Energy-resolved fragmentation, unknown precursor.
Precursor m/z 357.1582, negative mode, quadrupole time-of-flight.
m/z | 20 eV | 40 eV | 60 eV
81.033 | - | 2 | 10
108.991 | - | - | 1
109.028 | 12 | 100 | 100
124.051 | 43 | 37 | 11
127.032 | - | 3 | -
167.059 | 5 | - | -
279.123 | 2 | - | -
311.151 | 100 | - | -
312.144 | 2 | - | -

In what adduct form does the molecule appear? [M+HCOO]-
Which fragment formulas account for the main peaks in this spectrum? 311.151 C17H19N4O2-; 124.051 C5H6N3O-; 81.033 C5H5O-
Which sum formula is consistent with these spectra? C17H20N4O2
Please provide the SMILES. COc1ncncc1NC(=O)NC(Cc1ccccc1)C1CC1
